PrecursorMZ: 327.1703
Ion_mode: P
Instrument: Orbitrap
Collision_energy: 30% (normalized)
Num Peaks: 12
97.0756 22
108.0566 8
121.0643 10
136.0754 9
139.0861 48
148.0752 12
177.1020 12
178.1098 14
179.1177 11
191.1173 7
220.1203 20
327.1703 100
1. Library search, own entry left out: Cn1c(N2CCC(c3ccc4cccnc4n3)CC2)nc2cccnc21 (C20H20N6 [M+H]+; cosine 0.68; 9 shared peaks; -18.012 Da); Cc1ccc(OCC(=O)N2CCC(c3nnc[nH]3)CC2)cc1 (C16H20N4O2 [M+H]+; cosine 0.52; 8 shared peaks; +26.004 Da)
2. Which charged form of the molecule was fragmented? [M+H-H2O]+
3. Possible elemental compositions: C19H24N2O4 (-0.1 ppm), C17H26F2N2OS (+0.6 ppm), C20H20N6 (-3.9 ppm), C15H31F2O2PS (-4.2 ppm); 26 CHNOPSFCl formulas within 5 ppm
4. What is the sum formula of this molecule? C19H24N2O4
5. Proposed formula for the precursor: C19H23N2O3+
6. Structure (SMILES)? O=C(COc1ccccc1C)N1CCN(CC(O)c2ccco2)CC1
